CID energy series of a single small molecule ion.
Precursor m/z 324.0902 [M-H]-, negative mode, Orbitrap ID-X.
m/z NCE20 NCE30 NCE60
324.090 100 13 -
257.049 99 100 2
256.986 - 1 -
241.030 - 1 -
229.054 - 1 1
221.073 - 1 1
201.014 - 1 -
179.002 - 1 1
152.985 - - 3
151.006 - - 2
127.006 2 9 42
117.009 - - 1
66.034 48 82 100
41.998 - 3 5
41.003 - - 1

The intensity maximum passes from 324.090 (C18H15ClN3O-) at low energy to 66.034 (C4H4N-) at high energy.
FRAGMENTS: 257.049 C14H10ClN2O-; 66.034 C4H4N-
FORMULA: C18H16ClN3O
SMILES: O=C(CC(c1ccccc1)n1cccc1)Nc1ccc(Cl)cn1
NAME: N-(5-chloropyridin-2-yl)-3-phenyl-3-(1H-pyrrol-1-yl)propanamide
